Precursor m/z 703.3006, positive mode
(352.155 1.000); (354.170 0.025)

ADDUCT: [2M+H]+
FORMULA: C21H21NO4
FRAGMENTS: 352.155 C21H22NO4+
INSTRUMENT: Bruker timsTOF Pro 2
COLLISION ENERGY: 20 eV
CCS: 248.6
